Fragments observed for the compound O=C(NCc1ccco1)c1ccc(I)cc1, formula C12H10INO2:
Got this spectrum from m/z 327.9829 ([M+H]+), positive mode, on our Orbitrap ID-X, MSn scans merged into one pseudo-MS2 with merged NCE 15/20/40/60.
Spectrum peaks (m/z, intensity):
big peaks (>30%):
76.0306 [C6H4+]; 81.0329 [C5H5O+]; 230.9302 [C7H4IO+]
mid-size peaks (5-30%):
50.0151 [C4H2+]; 53.0380 [C4H5+]; 94.0411; 104.0255 [C7H4O+]; 202.9353 [C6H4I+]; 220.9455; 259.9569 [C8H7INO+]
small peaks (<5%):
89.0385 [C7H5+]; 105.0696
